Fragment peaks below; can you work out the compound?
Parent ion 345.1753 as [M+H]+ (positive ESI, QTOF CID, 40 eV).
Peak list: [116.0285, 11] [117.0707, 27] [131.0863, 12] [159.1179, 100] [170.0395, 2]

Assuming [M+H]+, what neutral mass results? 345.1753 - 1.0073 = 344.1680 Da.
Of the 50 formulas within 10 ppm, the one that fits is C18H24N4OS (+2.7 ppm, RDBE 9).
Top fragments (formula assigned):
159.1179 C12H15+, loss of C6H10N4OS
131.0863 C10H11+, loss of C8H14N4OS
117.0707 C9H9+, loss of C9H16N4OS
116.0285 C3H6N3S+, loss of C15H19NO
With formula C18H24N4OS, the structure that explains the spectrum is Cc1nnc(SCCC(=O)NC(C)c2ccc3c(c2)CCCC3)[nH]1.
